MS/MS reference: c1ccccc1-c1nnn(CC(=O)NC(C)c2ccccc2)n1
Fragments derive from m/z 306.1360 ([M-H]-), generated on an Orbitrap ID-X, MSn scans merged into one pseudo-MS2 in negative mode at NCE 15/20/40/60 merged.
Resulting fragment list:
159.0671 100 C8H7N4-
102.0347 56 C7H4N-
306.1356 25 C17H16N5O-
104.0505 23 C7H6N-
